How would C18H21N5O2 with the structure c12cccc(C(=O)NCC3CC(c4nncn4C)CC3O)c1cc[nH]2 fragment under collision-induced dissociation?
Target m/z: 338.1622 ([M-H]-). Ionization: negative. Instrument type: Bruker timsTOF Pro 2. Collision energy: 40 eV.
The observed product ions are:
m/z  intensité
338.162  100
159.056  69
116.051  51
141.047  18
141.052  4
129.057  4
150.056  3
320.158  3
171.056  3
Collision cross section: 189.9
